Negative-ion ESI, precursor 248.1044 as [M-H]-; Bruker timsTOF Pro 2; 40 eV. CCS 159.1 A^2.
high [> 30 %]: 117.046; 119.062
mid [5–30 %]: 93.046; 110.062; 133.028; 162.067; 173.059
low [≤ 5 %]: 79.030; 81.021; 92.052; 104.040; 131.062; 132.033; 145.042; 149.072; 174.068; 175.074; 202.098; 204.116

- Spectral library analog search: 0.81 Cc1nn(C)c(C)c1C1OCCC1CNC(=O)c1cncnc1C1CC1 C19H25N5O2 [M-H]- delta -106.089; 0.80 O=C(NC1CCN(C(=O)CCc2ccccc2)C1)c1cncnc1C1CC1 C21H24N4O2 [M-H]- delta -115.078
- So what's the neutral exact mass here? 249.1113
- What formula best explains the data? C12H15N3O3
- Fragment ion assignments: 119.062 C7H7N2-; 117.046 C7H5N2-; 93.046 C5H5N2-
- Structure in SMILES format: CCC(NC(=O)c1cncnc1C1CC1)C(=O)O
